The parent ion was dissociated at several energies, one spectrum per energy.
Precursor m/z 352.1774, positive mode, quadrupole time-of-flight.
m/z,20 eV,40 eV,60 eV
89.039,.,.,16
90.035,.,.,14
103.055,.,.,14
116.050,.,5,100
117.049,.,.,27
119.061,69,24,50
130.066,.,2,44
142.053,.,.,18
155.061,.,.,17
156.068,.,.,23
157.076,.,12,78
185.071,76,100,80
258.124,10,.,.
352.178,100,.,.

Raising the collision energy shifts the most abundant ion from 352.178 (C19H22N5O2+) to 116.050 (C8H6N+).
1. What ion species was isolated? [M+H]+
2. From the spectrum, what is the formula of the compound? C19H21N5O2
3. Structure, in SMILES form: COC1CC(c2ncc[nH]2)N(C(=O)c2ccc(-n3ccc(C)n3)cc2)C1
